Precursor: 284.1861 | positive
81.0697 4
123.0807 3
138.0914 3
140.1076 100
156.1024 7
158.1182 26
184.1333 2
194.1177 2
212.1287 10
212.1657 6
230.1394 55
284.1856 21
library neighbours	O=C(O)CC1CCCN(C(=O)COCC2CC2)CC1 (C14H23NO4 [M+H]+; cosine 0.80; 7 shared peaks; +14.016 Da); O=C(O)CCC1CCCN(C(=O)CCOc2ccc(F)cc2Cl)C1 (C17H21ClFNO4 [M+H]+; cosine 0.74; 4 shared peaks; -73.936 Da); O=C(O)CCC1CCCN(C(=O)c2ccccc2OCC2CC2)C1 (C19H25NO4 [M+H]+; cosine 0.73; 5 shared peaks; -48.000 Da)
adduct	[M+H]+
formula	C15H25NO4
precursor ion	C15H26NO4+
groups	carboxylic acid, amide, piperidine
smiles	C1CCC(CCC(=O)O)N(C(=O)C(C)OCC2CC2)C1
instrument	Bruker timsTOF Pro 2
collision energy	20 eV
ccs	162.8
